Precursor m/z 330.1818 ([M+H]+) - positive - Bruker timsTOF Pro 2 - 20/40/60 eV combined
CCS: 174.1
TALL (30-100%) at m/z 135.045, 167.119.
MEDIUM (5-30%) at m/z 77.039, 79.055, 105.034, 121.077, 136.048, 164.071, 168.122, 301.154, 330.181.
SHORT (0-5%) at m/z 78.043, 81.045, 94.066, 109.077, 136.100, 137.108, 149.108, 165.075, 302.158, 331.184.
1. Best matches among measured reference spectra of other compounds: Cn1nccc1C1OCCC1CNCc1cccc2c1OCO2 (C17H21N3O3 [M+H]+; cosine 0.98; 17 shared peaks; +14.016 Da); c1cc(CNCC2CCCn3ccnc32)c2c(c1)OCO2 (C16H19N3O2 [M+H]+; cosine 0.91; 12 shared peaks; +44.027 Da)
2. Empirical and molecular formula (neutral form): C18H23N3O3
3. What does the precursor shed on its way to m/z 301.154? CH3N
4. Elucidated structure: CCn1nccc1C1OCCC1CNCc1cccc2c1OCO2
